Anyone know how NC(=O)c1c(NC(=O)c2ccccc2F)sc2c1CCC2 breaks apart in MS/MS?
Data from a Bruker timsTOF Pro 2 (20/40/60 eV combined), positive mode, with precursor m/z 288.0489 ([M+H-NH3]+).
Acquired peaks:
Big peaks [> 30 %] | 95.0292 [C6H4F+] 123.0244 [C7H4FO+] 288.0494 [C15H11FNO2S+]
Mid-size peaks [5–30 %] | 75.0229 [C6H3+]
Small peaks [≤ 5 %] | 74.0150 [C6H2+]
CCS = 158.2
